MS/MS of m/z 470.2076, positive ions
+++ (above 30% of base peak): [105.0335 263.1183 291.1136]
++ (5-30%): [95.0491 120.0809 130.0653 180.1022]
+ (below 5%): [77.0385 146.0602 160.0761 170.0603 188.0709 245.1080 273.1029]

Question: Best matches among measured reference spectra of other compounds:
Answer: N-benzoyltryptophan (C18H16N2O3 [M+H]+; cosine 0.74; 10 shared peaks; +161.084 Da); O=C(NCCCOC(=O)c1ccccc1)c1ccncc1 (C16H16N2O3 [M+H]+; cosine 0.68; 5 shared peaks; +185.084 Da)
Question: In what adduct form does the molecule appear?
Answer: [M+H]+
Question: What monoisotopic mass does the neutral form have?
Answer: 469.2002
Question: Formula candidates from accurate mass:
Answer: C28H27N3O4 (+0.4 ppm), C18H25F2N9O4 (+1.2 ppm), C26H32NO5P (-3.2 ppm), C22H29F2N3O6 (-4.5 ppm); 102 CHNOPSFCl formulas within 5 ppm
Question: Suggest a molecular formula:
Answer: C28H27N3O4
Question: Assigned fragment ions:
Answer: 291.1136 C18H15N2O2+, 263.1183 C17H15N2O+, 105.0335 C7H5O+
Question: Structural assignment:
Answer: COC(=O)C(Cc1ccccc1)NC(=O)C(Cc1c[nH]c2ccccc12)NC(=O)c1ccccc1
Question: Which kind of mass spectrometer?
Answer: Orbitrap ID-X
Question: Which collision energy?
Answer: stepped or merged NCE 15/20/60
